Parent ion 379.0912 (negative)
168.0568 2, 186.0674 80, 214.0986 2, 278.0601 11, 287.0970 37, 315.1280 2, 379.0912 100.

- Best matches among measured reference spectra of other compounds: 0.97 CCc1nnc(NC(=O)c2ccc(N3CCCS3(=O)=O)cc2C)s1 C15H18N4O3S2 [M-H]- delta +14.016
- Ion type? [M-H]-
- Write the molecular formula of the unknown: C16H20N4O3S2
- SMILES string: Cc1cc(N2CCCS2(=O)=O)ccc1C(=O)Nc1nnc(C(C)C)s1
- MS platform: Bruker timsTOF Pro 2
- Collision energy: 20/40/60 eV combined
- CCS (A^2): 201.2
